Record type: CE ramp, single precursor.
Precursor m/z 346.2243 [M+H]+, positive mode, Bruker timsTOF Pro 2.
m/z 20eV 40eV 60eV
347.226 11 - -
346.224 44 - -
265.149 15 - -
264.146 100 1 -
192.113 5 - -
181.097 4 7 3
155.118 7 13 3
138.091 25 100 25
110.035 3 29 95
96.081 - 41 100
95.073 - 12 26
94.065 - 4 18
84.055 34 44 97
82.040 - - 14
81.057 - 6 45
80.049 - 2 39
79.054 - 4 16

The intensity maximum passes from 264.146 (C12H18N5O2+) at low energy to 96.081 (C6H10N+) at high energy.
{"fragments": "264.146 C12H18N5O2+; 155.118 C8H15N2O+; 138.091 C8H12NO+; 110.035 C4H4N3O+; 96.081 C6H10N+; 95.073 C6H9N+; 94.065 C6H8N+; 84.055 C3H6N3+", "formula": "C18H27N5O2", "smiles": "Cc1noc(C)c1CC(C)NC(=O)Nc1ccnn1C1CCCCC1"}
